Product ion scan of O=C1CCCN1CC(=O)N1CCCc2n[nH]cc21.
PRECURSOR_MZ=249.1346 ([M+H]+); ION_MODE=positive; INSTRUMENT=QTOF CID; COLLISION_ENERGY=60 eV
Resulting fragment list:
{68.050, 2} C4H6N+ | {69.034, 11} C4H5O+ | {70.066, 32} C4H8N+ | {80.050, 3} C5H6N+ | {96.056, 6} C4H6N3+ | {97.077, 2} C5H9N2+ | {98.061, 100} C5H8NO+ | {107.062, 2} C6H7N2+
CCS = 156.7
